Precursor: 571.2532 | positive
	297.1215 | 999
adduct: [2M+Na]+
neutral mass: 274.1317
formula: C15H18N2O3
fragments: 297.1215 C15H18N2NaO3+
instrument: Bruker timsTOF Pro 2
collision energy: 40 eV
ccs: 242.2
